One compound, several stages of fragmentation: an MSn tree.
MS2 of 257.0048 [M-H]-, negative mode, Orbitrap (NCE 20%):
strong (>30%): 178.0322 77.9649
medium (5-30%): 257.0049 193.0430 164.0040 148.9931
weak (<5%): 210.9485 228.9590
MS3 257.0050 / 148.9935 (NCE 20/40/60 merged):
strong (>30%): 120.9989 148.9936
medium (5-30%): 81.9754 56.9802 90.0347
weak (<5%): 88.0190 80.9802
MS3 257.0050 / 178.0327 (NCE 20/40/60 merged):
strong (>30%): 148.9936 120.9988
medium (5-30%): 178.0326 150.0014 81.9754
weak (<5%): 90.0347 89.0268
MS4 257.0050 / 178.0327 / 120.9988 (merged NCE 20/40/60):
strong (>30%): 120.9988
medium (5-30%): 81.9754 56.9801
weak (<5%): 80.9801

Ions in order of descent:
C9H9N2O3S2-, minus C2H6NO2S gives C7H3NOS-
C9H9N2O3S2-, minus HNO2S gives C9H8NOS-, minus C3H5O gives C6H3NS-
Formula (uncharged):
C9H10N2O3S2
Assign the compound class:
Organoheterocyclic compounds > Benzothiazoles
Report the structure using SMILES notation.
CCOc1ccc2nc(S(N)(=O)=O)sc2c1
Name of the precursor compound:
ethoxzolamide
